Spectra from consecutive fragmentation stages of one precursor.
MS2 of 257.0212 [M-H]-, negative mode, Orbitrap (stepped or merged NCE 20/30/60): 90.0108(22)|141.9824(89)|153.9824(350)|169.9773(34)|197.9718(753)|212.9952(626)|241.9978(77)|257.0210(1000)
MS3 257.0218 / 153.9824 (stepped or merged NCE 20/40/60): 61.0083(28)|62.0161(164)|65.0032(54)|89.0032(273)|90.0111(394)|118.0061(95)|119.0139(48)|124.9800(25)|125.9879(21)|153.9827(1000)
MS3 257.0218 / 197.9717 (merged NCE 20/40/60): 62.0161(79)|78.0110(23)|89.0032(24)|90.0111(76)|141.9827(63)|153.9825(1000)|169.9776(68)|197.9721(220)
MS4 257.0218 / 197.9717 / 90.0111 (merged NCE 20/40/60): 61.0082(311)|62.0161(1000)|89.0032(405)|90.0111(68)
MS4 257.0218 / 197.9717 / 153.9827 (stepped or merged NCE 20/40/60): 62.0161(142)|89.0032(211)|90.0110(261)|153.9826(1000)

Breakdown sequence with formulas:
C11H10ClO5-, minus C4H7O3 gives C7H3ClO2-
C11H10ClO5-, minus C3H7O gives C8H3ClO4-, minus C2HClO3 gives C6H2O-
C11H10ClO5-, minus C3H7O gives C8H3ClO4-, minus CO2 gives C7H3ClO2-
Identify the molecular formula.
C11H11ClO5
Structure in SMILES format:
COc1cc2c(c(O)c1Cl)C(=O)OC(C)C2O
Identified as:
4-hydroxy-6-methoxy-7-chloromellein
